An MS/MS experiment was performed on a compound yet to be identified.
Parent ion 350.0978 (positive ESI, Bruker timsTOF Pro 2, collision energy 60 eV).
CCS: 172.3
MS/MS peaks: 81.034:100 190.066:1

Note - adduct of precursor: [M+H]+. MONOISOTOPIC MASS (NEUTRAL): 349.0896. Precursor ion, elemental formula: C16H17FN3O3S+. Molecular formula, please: C16H16FN3O3S. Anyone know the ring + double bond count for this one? 10. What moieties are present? aniline nitrogen, sulfonamide, benzene ring, furan, imidazole, aryl fluoride. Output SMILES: n1c(S(=O)(=O)N(Cc2ccco2)c2ccc(F)cc2)cn(C)c1C.
